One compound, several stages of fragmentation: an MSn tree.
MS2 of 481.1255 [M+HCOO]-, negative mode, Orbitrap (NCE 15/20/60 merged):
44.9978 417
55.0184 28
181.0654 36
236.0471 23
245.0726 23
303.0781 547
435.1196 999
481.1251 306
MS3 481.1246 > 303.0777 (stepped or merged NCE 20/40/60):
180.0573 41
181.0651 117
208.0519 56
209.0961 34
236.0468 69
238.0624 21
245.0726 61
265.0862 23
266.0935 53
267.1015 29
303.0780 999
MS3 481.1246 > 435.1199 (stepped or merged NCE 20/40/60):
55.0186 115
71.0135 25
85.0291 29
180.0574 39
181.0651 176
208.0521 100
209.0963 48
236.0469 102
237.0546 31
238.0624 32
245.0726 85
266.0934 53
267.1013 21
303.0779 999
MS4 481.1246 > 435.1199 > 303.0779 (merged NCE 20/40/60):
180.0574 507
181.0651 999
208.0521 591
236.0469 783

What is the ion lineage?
C23H26ClO9- -(C6H10O6)-> C17H16ClO3-
C23H26ClO9- -(CH2O2)-> C22H24ClO7- -(C5H8O4)-> C17H16ClO3-
Question: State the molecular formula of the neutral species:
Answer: C22H25ClO7
Question: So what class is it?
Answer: Benzenoids > Benzene and substituted derivatives > Diphenylmethanes
Question: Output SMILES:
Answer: CCOc1ccc(Cc2cc(C34OCC(CO)(O3)C(O)C(O)C4O)ccc2Cl)cc1
Question: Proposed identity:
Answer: Ertugliflozin
